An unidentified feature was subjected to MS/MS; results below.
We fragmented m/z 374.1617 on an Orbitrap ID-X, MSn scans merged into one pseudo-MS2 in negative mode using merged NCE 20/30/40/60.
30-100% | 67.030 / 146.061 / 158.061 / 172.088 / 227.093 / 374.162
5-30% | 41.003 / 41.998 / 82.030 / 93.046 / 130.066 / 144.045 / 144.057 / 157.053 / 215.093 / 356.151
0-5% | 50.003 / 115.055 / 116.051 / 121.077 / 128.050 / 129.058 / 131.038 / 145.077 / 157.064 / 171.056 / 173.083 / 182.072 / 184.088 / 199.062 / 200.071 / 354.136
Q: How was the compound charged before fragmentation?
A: [M-H]-
Q: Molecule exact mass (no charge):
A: 375.1695
Q: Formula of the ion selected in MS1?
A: C21H20N5O2-
Q: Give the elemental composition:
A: C21H21N5O2
Q: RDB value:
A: 14
Q: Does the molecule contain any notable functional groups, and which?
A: amide; lactam; benzene ring; pyridine; imidazole
Q: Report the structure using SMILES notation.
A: O=C(CCC1Cc2ccccc2NC1=O)NCc1ccc(-n2ccnc2)nc1
